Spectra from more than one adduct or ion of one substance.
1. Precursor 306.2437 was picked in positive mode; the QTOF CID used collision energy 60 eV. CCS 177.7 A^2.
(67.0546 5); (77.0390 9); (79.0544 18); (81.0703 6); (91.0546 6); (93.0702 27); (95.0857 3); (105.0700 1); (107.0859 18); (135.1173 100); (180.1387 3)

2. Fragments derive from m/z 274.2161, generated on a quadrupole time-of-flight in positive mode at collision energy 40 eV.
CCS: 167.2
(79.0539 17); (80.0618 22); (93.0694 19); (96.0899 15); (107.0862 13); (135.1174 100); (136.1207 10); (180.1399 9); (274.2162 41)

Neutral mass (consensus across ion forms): 305.2364 from 306.2437 as [M+H]+, 305.2350 from 274.2161 as [M+H-CH3OH]+
1. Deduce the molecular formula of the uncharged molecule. C19H31NO2
2. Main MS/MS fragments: from the [M+H-CH3OH]+ precursor, 135.1174 C10H15+; 107.0862 C8H11+; 93.0694 C7H9+; 80.0618 C6H8+; 79.0539 C6H7+
3. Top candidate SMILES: C1C2CC3CC1CC(C(=O)NCC1(CCOC)CCC1)(C2)C3
4. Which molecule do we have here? N-{[1-(2-methoxyethyl)cyclobutyl]methyl}adamantane-1-carboxamide
